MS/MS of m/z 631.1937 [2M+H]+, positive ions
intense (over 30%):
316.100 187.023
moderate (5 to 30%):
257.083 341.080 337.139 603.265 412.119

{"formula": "C17H17NO3S", "smiles": "COC(=O)C1CCCN1C(=O)c1cc(-c2ccccc2)cs1", "instrument": "Bruker timsTOF Pro 2", "collision_energy": "20/40/60 eV combined", "ccs": "232.4"}
